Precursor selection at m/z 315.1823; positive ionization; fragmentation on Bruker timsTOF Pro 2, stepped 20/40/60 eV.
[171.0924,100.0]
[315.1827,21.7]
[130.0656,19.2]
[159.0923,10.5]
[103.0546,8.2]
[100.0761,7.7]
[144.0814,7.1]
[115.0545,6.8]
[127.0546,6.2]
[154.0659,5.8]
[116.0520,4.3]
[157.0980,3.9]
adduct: [M+H]+
formula: C17H22N4O2
precursor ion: C17H23N4O2+
diagnostic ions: 100.0761 = methylene-morpholinium
groups: amide; tertiary amine; benzene ring; morpholine; pyrazole
smiles: CN1CCOC(C(=O)NCc2cn(C)nc2-c2ccccc2)C1
